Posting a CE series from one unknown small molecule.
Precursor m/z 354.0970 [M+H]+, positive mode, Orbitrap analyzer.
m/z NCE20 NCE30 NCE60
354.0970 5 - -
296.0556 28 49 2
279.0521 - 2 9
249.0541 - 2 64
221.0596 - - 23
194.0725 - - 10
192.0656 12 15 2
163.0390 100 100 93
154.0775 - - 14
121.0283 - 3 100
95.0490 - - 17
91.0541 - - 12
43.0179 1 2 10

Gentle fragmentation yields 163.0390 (C9H7O3+) as the main ion, while stronger fragmentation makes 121.0283 (C7H5O2+) the main ion.
{"formula": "C19H15NO6", "class": "Coumarins and derivatives / Hydroxycoumarins", "smiles": "CC(=O)CC(c1ccc([N+](=O)[O-])cc1)c1c(O)c2ccccc2oc1=O", "name": "Acenocoumarol"}
